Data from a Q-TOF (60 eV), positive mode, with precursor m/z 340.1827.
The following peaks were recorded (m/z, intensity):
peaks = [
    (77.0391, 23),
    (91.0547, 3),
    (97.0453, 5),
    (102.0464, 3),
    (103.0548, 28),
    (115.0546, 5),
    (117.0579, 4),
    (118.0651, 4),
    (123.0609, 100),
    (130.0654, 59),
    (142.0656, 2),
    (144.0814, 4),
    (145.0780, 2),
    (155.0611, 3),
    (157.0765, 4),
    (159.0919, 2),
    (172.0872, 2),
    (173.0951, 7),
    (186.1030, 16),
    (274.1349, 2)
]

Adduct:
[M+H]+
What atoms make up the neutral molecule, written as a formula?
C20H22FN3O
Structure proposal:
c1ccc(C)c(-c2cc(NCc3cccc(C)c3F)n(CCO)n2)c1
